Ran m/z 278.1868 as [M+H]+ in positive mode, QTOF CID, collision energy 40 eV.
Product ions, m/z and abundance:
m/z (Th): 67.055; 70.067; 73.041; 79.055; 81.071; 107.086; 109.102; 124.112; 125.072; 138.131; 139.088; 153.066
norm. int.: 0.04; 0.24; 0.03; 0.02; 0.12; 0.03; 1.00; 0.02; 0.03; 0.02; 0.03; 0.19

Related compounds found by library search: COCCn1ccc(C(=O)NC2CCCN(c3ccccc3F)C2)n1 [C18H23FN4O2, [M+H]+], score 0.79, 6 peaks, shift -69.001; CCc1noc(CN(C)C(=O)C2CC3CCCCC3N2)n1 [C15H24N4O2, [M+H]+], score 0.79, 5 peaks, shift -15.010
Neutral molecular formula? C15H23N3O2
What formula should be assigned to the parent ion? C15H24N3O2+
Key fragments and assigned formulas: 153.066 C7H9N2O2+; 109.102 C8H13+; 81.071 C6H9+; 70.067 C4H8N+; 67.055 C5H7+
What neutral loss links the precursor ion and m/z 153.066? C8H15N
Which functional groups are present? lactam; urea
Enter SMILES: O=C(NC1CC12CCCCC2)N1CC(=O)N(C2CC2)C1
Name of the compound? 3-cyclopropyl-4-oxo-N-{spiro[2.5]octan-1-yl}imidazolidine-1-carboxamide
